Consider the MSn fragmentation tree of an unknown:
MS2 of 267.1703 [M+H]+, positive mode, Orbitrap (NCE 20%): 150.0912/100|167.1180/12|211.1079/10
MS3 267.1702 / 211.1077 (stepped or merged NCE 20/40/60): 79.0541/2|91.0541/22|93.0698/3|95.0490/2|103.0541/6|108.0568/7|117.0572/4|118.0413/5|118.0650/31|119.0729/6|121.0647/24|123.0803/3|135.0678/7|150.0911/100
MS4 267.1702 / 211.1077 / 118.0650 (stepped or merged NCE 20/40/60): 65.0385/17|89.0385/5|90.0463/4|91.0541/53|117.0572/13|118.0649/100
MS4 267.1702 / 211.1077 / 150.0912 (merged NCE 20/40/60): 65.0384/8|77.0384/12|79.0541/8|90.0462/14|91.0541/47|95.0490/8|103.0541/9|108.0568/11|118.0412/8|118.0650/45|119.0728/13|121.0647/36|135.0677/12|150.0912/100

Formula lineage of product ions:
C14H23N2O3+, minus C4H8 gives C10H15N2O3+, minus C2H7NO3 gives C8H8N+
C14H23N2O3+, minus C4H8 gives C10H15N2O3+, minus CH3NO2 gives C9H12NO+
FORMULA	C14H22N2O3
SMILES	COc1ccccc1C(CN)NC(=O)OC(C)(C)C
